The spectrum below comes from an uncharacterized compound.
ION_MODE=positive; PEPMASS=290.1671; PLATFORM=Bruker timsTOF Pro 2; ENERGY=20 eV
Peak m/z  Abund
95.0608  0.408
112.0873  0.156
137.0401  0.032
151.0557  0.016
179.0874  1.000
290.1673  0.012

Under [M+H]+, neutral M equals 290.1671 - 1.0073 = 289.1598 Da.
formula_candidates=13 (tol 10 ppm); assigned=C16H20FN3O; error=+2.7 ppm; rdbe=8
Diagnostic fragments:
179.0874 C11H12FO+, loss of C5H9N3
137.0401 C8H6FO+, loss of C8H15N3
112.0873 C5H10N3+, loss of C11H11FO
95.0608 C5H7N2+, loss of C11H14FNO
Annotated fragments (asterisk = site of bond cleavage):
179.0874 *C1CC(C)(C)Oc2ccc(F)cc21
112.0873 *NCc1cn(C)cn1
95.0608 *Cc1cn(C)cn1
This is 6-fluoro-2,2-dimethyl-N-[(1-methyl-1H-imidazol-4-yl)methyl]-3,4-dihydro-2H-1-benzopyran-4-amine (C16H20FN3O): CC1(C)CC(NCc2cn(C)cn2)c2cc(F)ccc2O1
